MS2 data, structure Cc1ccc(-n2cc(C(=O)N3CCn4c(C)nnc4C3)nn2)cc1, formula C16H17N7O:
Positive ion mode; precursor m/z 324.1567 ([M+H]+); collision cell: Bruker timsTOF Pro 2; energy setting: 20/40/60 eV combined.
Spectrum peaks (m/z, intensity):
dominant (>30%): 324.1573 [C16H18N7O+] 158.0609 | intermediate (5-30%): 160.0766 130.0658 137.0830 [C6H9N4+] 91.0547 [C7H7+] 144.0816 296.1518 139.0987 [C6H11N4+] 103.0548 254.1410 165.0778 [C7H9N4O+] 117.0588 110.0717 [C5H8N3+] | minor (<5%): 96.0560 [C4H6N3+] 201.1031
